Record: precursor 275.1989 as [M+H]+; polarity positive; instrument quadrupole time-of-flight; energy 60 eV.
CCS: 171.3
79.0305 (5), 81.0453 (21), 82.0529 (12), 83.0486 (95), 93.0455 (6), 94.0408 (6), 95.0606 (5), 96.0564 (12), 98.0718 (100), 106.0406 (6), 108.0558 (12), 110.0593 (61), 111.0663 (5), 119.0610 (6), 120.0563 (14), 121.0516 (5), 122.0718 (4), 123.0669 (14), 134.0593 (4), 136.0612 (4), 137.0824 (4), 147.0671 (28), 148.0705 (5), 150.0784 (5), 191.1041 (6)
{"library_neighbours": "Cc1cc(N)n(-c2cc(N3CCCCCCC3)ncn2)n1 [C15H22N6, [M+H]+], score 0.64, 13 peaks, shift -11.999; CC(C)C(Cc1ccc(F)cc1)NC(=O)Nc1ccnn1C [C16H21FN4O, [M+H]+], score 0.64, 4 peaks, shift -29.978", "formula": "C14H22N6", "fragments": "191.1041 C8H11N6+; 120.0563 C6H6N3+; 98.0718 C4H8N3+; 96.0564 C4H6N3+; 94.0408 C4H4N3+; 83.0486 C3H5N3+; 82.0529 C4H6N2+; 81.0453 C4H5N2+", "smiles": "Cc1cc(N)n(-c2cc(NC(C)C(C)(C)C)ncn2)n1"}
